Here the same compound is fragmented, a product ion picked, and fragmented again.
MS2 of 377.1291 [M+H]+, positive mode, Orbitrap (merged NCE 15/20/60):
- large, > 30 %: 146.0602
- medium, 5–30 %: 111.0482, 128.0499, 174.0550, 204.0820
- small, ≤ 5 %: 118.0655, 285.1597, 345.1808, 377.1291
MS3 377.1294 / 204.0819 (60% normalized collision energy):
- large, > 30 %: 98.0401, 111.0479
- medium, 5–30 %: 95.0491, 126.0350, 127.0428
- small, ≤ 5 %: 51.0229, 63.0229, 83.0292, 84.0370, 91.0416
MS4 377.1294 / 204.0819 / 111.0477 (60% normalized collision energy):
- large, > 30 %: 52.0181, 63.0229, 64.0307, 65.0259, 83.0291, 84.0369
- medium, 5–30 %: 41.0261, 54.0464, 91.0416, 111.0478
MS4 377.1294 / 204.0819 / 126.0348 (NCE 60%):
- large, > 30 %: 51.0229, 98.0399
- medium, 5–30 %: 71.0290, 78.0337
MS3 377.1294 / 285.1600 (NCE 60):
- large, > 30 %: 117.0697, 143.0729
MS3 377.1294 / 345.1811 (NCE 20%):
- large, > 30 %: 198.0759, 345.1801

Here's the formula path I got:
C22H18FN2O3+, minus C10H7NO2 gives C12H11FNO+, minus C6H5O gives C6H6FN+
C22H18FN2O3+, minus C10H7NO2 gives C12H11FNO+, minus C6H6 gives C6H5FNO+
{"formula": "C22H17FN2O3", "smiles": "O=C1CC(C(=O)Nc2c(F)cccc2Oc2ccccc2)c2ccccc2N1"}
